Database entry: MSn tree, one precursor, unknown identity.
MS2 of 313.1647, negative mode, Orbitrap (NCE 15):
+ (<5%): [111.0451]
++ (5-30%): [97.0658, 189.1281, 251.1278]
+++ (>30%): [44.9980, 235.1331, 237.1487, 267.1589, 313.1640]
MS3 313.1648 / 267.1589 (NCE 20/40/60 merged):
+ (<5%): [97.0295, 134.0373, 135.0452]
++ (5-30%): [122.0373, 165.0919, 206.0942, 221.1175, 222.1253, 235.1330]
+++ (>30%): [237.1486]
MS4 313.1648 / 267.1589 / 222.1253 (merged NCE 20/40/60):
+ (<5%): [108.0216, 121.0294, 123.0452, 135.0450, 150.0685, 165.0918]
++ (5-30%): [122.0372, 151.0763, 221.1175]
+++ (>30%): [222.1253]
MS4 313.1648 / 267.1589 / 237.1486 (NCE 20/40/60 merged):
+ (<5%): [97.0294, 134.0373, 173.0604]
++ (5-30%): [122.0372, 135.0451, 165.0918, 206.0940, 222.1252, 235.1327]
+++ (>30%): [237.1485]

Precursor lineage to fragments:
C16H25O6-, minus CH2O2 gives C15H23O4-, minus C2H5O gives C13H18O3-
C16H25O6-, minus CH2O2 gives C15H23O4-, minus CH2O gives C14H21O3-
Which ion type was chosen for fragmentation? [M+HCOO]-
Give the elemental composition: C15H24O4
Class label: Organooxygen compounds / Carbonyl compounds
Compound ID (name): Ustusol a
Annotated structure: CC1=CC(=O)C2C(C)(C)C(O)CCC2(C)C1(O)CO
